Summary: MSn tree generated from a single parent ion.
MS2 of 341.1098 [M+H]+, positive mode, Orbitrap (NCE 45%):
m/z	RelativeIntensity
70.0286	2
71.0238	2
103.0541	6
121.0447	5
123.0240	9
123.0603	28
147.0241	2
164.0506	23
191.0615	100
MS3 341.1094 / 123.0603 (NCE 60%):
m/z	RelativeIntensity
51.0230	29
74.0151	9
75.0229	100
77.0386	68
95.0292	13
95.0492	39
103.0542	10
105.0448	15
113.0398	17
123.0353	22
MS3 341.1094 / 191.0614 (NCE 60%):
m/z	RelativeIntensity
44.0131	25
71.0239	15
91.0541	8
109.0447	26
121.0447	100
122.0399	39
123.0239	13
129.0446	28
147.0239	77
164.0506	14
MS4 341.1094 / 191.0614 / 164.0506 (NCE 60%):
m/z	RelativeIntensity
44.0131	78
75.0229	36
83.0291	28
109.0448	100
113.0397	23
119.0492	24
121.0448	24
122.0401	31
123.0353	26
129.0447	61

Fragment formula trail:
C19H15F2N2O2+, minus C11H7FN2O2 gives C8H8F+
C19H15F2N2O2+, minus C9H7FO gives C10H8FN2O+, minus CHN gives C9H7FNO+
Q: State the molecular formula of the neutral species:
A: C19H14F2N2O2
Q: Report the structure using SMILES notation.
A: CC(C(=O)c1ccc(F)cc1)n1cnc(-c2ccc(F)cc2)cc1=O
